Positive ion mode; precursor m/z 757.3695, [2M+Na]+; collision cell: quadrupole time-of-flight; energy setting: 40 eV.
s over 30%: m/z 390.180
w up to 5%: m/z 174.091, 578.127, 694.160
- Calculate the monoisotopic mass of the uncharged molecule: 367.1896
- MolecularFormula: C21H25N3O3
- Identify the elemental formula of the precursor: C42H50N6NaO6+
- Translate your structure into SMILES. O=C(c1ccccc1)N1CCCC1c1nc(C2CCOC3(CCC3)C2)no1
